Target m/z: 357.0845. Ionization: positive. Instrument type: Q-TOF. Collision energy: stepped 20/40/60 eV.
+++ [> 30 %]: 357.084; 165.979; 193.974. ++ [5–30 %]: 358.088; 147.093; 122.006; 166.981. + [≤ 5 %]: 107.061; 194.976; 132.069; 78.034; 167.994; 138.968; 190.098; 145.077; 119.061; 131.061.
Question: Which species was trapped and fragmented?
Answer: [M+H]+
Question: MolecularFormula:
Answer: C17H16N4OS2
Question: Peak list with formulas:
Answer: 193.974 C8H4NOS2+, 165.979 C7H4NS2+, 147.093 C9H11N2+, 107.061 C6H7N2+
Question: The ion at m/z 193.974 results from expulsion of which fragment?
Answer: C9H13N3
Question: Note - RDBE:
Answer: 12
Question: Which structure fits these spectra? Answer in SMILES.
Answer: O=C(NC1CCN(c2ccccn2)C1)c1cnc(-c2ccsc2)s1
